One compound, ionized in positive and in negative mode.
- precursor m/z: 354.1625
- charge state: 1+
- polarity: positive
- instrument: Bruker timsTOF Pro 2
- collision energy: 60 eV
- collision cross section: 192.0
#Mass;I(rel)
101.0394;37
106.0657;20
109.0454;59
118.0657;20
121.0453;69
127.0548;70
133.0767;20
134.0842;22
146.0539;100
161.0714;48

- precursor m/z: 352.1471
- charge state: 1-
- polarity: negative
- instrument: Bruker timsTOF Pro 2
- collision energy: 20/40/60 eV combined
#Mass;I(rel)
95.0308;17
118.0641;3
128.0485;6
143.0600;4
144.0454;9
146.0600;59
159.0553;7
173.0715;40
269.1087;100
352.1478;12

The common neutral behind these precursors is 353.1552 from 354.1625 as [M+H]+; 353.1544 from 352.1471 as [M-H]-.
formula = C20H20FN3O2
fragments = from the [M+H]+ precursor, 161.0714 C9H9N2O+, 134.0842 C8H10N2+, 121.0453 C8H6F+, 118.0657 C8H8N+, 109.0454 C7H6F+
smiles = O=C1CCc2ccc(NC(C(=O)NC3CC3)c3ccc(F)cc3)cc2N1
